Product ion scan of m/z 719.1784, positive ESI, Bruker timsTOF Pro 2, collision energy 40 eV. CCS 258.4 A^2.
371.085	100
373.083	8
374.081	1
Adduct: [2M+Na]+
Formula: C17H17FN2O3S
